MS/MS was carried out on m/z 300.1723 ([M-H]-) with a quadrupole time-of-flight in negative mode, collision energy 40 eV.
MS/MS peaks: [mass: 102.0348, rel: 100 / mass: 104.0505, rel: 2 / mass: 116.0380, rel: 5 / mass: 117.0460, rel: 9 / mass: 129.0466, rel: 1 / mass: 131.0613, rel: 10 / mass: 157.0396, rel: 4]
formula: C17H23N3O2
smiles: N(CC1CC(C)OC(C)C1)C(=O)CNc1ccc(C#N)cc1
